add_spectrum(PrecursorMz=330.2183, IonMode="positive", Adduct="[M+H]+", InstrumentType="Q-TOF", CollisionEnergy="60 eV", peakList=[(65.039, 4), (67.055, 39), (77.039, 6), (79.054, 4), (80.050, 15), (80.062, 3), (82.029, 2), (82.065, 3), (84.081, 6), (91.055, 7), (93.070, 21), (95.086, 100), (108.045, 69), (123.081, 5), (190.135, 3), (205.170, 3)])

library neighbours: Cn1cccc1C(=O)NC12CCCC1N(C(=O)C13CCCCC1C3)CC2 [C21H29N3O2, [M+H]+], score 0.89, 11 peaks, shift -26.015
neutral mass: 329.2103
formula: C19H27N3O2
fragments: 108.045 C6H6NO+; 95.086 C7H11+; 67.055 C5H7+
rdbe: 8
name: N-[(1-{bicyclo[4.1.0]heptane-1-carbonyl}pyrrolidin-2-yl)methyl]-1-methyl-1H-pyrrole-2-carboxamide
smiles: Cn1cccc1C(=O)NCC1CCCN1C(=O)C12CCCCC1C2
